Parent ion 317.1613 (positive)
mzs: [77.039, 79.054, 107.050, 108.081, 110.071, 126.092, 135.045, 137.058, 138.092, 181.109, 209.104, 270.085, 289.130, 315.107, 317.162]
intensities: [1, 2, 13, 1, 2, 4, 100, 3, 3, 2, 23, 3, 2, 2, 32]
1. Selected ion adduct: [M+H]+
2. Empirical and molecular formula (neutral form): C16H20N4O3
3. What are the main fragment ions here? 209.104 C9H13N4O2+, 135.045 C8H7O2+, 107.050 C7H7O+
4. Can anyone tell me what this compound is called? 4-[(3S,4S)-1-(2-cyclopropylfuran-3-carbonyl)-4-methoxypyrrolidin-3-yl]-1-methyl-1H-1,2,3-triazole
5. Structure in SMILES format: COC1CN(C(=O)c2ccoc2C2CC2)CC1c1cn(C)nn1
6. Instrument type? Bruker timsTOF Pro 2
7. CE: 20 eV
8. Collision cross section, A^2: 172.9
